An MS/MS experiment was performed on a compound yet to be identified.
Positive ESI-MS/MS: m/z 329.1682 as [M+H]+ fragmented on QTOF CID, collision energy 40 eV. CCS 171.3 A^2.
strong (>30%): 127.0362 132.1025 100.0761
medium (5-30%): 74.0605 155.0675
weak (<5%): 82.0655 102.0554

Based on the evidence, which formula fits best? C16H22F2N2O3. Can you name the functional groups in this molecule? methoxy; urea; benzene ring; morpholine; aryl fluoride. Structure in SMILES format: CCC(NC(=O)N1CCOC(COC)C1)c1ccc(F)cc1F.
